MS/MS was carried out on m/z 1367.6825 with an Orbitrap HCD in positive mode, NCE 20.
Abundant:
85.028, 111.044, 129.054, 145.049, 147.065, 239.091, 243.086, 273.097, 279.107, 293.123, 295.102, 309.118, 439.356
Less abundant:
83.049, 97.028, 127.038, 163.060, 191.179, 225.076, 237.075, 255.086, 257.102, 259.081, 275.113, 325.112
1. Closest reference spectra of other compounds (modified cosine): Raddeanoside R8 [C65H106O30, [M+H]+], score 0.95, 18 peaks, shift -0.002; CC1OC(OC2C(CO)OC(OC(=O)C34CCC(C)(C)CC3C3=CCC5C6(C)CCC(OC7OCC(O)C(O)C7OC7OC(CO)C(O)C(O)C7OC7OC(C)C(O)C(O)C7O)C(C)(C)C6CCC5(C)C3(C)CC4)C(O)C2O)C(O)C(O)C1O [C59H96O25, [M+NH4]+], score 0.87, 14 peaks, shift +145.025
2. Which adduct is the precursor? [M+H]+
3. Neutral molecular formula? C65H106O30
4. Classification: Lipids and lipid-like molecules / Prenol lipids
5. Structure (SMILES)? CC1OC(OC2C(CO)OC(OCC3OC(OC(=O)C45CCC(C)(C)CC4C4=CCC6C7(C)CCC(OC8OCC(OC9OC(CO)C(O)C(O)C9O)C(O)C8OC8OC(C)C(O)C(O)C8O)C(C)(C)C7CCC6(C)C4(C)CC5)C(O)C(O)C3O)C(O)C2O)C(O)C(O)C1O
6. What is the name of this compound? Hederacolchiside E
7. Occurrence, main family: Araliaceae
